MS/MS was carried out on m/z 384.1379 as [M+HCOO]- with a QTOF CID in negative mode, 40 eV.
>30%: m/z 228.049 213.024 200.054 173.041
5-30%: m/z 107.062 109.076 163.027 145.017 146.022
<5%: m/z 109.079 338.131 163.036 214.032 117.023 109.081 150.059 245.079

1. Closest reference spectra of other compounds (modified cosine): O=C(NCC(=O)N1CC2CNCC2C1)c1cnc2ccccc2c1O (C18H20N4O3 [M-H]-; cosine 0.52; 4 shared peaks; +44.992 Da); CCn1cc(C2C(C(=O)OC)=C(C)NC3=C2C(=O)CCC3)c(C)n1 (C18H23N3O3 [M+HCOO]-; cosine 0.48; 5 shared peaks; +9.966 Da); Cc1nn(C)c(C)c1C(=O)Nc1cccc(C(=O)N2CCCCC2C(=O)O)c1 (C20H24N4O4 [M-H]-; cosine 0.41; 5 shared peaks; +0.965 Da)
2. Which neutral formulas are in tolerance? C16H19F2N3O3 (+0.7 ppm), C24H18FN (-7.8 ppm), C12H15F2N9O (+8.7 ppm); 50 CHNOPSFCl formulas within 10 ppm
3. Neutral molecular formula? C16H19F2N3O3
4. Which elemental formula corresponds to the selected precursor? C17H20F2N3O5-
5. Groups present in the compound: methoxy, nitrile, urea, benzene ring, piperidine
6. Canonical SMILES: COc1cc(CNC(=O)N2CCC(C#N)CC2)ccc1OC(F)F
